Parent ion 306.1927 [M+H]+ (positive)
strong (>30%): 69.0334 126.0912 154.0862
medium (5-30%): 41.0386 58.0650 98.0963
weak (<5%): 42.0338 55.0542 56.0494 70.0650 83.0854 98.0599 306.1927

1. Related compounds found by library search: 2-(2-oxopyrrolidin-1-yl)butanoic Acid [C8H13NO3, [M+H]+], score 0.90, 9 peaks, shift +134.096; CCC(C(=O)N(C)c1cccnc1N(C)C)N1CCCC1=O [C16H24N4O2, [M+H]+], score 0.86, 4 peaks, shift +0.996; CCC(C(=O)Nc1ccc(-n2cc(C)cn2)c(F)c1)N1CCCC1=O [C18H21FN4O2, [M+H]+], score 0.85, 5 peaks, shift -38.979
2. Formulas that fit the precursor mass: C15H23N5O2 (+0.8 ppm), C15H31NOS2 (+2.3 ppm), C13H28N3O3P (-4.6 ppm); 5 CHNOPSFCl formulas within 5 ppm
3. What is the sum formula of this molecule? C15H23N5O2
4. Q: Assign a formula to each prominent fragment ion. 154.0862 C8H12NO2+; 126.0912 C7H12NO+; 69.0334 C4H5O+
5. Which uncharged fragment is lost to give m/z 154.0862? C7H12N4
6. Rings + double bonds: 7
7. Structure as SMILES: CCC(C(=O)N1CC(n2nc(C)nc2C)C1)N1CCCC1=O
8. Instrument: Orbitrap ID-X, MSn scans merged into one pseudo-MS2
9. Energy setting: merged NCE 15/20/40/60
